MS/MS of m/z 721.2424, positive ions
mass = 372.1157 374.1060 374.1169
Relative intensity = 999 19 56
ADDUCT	[2M+Na]+
NEUTRAL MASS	349.1260
FORMULA	C17H20FN3O2S
INSTRUMENT	Bruker timsTOF Pro 2
COLLISION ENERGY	20/40/60 eV combined
CCS	260.3
